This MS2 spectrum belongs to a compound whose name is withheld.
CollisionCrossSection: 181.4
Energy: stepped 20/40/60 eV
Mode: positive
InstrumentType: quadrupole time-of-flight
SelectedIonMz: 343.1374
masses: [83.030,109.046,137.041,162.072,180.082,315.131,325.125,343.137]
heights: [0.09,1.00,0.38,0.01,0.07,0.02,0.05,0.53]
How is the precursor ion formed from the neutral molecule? [M+H]+
Molecule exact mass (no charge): 342.1292
Annotated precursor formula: C18H17F2N4O+
List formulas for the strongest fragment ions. 325.125 C18H15F2N4+; 137.041 C8H6FO+
Fragment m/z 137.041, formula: C8H6FO+
Detected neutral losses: H2O (water) to 325.125
Formula: C18H16F2N4O
Count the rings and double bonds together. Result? 12
Moieties: amide, benzene ring, aryl fluoride
Structural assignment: Cc1ccc(C(=O)Nc2nnn(Cc3ccccc3F)c2C)cc1F
